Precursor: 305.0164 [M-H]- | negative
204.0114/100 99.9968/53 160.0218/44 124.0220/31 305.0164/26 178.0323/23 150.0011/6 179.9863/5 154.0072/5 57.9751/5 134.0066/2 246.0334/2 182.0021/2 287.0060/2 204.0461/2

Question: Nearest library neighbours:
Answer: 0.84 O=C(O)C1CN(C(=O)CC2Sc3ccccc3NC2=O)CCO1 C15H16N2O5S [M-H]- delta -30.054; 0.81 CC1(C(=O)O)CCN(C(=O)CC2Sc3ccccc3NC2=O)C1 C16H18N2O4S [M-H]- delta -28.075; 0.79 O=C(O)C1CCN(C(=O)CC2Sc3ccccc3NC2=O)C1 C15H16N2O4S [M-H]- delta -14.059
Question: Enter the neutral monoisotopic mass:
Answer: 306.0245
Question: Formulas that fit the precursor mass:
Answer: C14H8ClF5 (+0.7 ppm), C8H6F3N6O2P (-1.7 ppm), C9H6ClF3N6O (-2.3 ppm), C12H10N4O2S2 (-2.7 ppm), C7H13F2N2O5PS (-4.6 ppm); 42 CHNOPSFCl formulas within 5 ppm
Question: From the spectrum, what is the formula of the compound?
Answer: C12H10N4O2S2
Question: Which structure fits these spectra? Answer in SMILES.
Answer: O=C(CC1Sc2ccccc2NC1=O)Nc1nncs1
Question: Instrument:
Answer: Orbitrap ID-X
Question: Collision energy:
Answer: 20% (normalized)
